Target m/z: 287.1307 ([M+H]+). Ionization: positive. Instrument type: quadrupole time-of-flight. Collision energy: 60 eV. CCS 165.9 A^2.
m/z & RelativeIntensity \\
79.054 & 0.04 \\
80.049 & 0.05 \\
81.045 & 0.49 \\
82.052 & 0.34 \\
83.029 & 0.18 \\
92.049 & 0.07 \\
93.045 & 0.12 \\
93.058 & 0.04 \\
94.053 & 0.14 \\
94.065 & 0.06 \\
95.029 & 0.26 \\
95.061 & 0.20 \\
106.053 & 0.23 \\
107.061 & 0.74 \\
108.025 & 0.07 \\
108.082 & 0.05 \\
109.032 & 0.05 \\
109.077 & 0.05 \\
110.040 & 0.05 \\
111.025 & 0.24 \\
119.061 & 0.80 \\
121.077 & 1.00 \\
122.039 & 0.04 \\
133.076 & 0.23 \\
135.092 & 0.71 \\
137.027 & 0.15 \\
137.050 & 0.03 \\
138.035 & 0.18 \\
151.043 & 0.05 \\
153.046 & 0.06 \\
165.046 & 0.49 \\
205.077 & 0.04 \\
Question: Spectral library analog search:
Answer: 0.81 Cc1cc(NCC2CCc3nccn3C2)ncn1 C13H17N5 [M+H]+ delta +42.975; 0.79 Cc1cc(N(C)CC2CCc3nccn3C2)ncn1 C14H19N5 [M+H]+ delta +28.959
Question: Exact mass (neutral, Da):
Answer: 286.1230
Question: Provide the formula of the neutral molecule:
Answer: C15H15FN4O
Question: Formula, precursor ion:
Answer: C15H16FN4O+
Question: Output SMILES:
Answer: Fc1ccc2oc(NCC3CCc4nccn4C3)nc2c1
